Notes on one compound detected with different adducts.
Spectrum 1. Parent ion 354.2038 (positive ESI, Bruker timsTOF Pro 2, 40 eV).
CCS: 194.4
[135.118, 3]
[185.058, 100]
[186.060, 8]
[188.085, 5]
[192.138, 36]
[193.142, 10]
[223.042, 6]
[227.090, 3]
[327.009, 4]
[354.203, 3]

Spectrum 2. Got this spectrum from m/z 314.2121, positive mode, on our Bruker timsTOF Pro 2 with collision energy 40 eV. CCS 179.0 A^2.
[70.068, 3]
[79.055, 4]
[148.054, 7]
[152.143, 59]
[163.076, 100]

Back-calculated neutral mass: 331.2146 from 354.2038 as [M+Na]+; 331.2154 from 314.2121 as [M+H-H2O]+.
Assigned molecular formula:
C20H29NO3
Annotate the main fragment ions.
from the [M+Na]+ precursor, 188.085 C12H12O2+, 185.058 C10H10NaO2+, 135.118 C10H15+
Enter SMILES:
c1cc(C(=O)N2CCCC2C2CCCCC2O)c(O)cc1C(C)C
